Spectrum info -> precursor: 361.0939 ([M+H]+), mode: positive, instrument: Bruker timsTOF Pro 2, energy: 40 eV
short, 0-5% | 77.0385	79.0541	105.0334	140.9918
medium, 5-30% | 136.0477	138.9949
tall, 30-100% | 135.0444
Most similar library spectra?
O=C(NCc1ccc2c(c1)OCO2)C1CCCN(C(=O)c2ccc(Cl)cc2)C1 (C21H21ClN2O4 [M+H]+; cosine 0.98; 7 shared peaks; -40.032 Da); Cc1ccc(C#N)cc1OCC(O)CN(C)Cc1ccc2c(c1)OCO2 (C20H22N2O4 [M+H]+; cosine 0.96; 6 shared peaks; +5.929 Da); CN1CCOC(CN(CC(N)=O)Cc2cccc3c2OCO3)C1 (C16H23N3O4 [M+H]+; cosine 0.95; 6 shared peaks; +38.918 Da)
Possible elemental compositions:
C12H18ClN6O3P (-0.1 ppm), C18H17ClN2O4 (-2.9 ppm), C13H13N8O3P (+5.0 ppm), C21H16ClF3 (-7.3 ppm); 122 CHNOPSFCl formulas within 10 ppm
Which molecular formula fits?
C18H17ClN2O4
Any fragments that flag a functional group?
135.0444 = methylenedioxybenzyl or methoxybenzoyl, 105.0334 = benzoyl, 77.0385 = phenyl
Translate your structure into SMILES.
c1(Cl)ccc(C(=O)NCCC(=O)NCc2ccc3c(c2)OCO3)cc1
